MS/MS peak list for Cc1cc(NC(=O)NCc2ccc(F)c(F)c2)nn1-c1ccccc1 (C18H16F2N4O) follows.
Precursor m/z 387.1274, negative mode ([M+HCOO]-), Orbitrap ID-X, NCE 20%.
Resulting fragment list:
44.9977	100
140.0310	5
168.0256	5
172.0871	5
179.0555	3
341.1111	21
